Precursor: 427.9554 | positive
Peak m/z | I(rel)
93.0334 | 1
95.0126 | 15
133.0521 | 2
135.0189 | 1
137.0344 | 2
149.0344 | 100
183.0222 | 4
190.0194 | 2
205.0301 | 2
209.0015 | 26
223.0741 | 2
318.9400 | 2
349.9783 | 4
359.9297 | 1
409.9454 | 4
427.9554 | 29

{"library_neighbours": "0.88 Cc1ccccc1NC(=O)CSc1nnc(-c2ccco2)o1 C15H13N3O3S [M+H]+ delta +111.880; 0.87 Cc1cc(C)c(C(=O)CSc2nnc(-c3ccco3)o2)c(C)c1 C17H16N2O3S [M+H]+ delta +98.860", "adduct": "[M+H]+", "formula": "C14H10IN3O3S", "fragments": "409.9454 C14H9IN3O2S+, 209.0015 C8H5N2O3S+, 183.0222 C7H7N2O2S+", "groups": "amide, thioether, benzene ring, furan", "smiles": "O=C(CSc1nnc(-c2ccco2)o1)Nc1ccc(I)cc1", "instrument": "Orbitrap ID-X", "collision_energy": "NCE 20%"}
